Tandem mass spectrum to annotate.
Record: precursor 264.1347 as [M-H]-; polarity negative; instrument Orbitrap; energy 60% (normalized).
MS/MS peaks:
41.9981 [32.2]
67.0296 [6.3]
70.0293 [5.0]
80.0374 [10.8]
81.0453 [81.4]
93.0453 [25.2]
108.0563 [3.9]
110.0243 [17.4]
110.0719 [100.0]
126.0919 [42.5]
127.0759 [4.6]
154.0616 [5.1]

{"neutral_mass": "265.1426", "precursor_ion": "C13H18N3O3-", "fragments": "126.0919 C7H12NO-; 110.0719 C5H8N3-; 110.0243 C5H4NO2-; 93.0453 C5H5N2-; 81.0453 C4H5N2-; 80.0374 C4H4N2-; 67.0296 C3H3N2-; 41.9981 CNO-", "diagnostic_ions": "41.9981 = cyanate", "formula": "C13H19N3O3", "rdbe": "6", "groups": "carboxylic acid; amide; imidazole", "smiles": "CC1(C)CC(C(=O)NC(Cc2cnc[nH]2)C(=O)O)C1"}
